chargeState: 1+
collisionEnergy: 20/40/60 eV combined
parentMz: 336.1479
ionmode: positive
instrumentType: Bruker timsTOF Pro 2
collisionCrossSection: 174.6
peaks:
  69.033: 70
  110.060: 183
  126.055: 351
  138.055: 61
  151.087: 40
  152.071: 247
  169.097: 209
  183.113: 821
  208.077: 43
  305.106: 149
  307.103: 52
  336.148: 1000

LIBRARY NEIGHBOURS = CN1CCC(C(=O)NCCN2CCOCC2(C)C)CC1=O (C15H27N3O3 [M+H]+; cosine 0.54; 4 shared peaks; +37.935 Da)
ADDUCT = [M+H]+
NEUTRAL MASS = 335.1401
CANDIDATE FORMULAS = C10H21F4N5OS (+1.0 ppm), C17H22ClN3O2 (+1.7 ppm), C10H24F3N5S2 (-5.7 ppm), C12H19F6N3O (-7.8 ppm), C13H18ClN9 (+9.7 ppm); 49 CHNOPSFCl formulas within 10 ppm
FORMULA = C17H22ClN3O2
FRAGMENTS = 183.113 C9H15N2O2+; 152.071 C8H10NO2+; 126.055 C6H8NO2+
SMILES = CNC(=O)C1(C(=O)N2CCN(C)C(c3ccccc3Cl)C2)CC1
